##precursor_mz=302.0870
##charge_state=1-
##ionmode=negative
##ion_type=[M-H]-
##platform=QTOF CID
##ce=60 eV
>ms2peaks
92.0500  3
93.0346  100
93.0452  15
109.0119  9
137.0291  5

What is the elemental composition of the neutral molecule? C16H17NO3S. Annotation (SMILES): O=C(O)c1ccccc1OCCN1CCc2sccc2C1.
